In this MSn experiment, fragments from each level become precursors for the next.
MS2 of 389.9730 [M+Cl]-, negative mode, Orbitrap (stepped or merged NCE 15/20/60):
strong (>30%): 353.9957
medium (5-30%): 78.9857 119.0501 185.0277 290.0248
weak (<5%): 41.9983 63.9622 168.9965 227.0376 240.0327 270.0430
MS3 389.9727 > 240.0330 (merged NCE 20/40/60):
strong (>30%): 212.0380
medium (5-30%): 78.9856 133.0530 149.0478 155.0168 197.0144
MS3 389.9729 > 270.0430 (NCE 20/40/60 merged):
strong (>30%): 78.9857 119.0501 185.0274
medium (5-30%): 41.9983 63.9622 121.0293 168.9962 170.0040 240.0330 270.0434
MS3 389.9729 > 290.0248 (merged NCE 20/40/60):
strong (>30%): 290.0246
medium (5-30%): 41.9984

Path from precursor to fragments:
C12H15Cl3NO5S- -(C2H5Cl3O)-> C10H10NO4S-
C12H15Cl3NO5S- -(CH3Cl3)-> C11H12NO5S-
C12H15Cl3NO5S- -(CH2Cl2O)-> C11H13ClNO4S-
Neutral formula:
C12H15Cl2NO5S
Structural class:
Benzene and substituted derivatives / Benzenesulfonyl compounds
Annotation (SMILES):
O=C(NC(CO)C(O)c1ccc(S(C)(=O)=O)cc1)C(Cl)Cl
Identify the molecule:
thiamphenicol
